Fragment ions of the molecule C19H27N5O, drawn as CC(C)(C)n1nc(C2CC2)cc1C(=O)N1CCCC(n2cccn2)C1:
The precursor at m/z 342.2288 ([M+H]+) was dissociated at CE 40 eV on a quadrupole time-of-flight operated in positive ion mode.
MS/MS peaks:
strong (>30%): 135.0560 [C7H7N2O+] 218.1297 [C12H16N3O+]
medium (5-30%): 84.0816 [C5H10N+] 164.0827 [C8H10N3O+]
weak (<5%): 77.0396 286.1671 [C15H20N5O+]
Collision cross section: 185.6
